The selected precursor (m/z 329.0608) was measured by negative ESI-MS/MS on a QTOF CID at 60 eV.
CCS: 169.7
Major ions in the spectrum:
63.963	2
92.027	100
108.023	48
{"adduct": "[M-H]-", "candidate_formulas": "C24H10O2 (0.0 ppm), C16H14N2O4S (+2.0 ppm), C10H16F2N2O6S (-5.0 ppm), C11H18ClF2N2O3P (-9.4 ppm); 93 CHNOPSFCl formulas within 10 ppm", "formula": "C16H14N2O4S", "fragments": "92.027 C6H4O-", "smiles": "O=S(=O)(Cc1nnc(Cc2ccccc2)o1)c1ccc(O)cc1"}
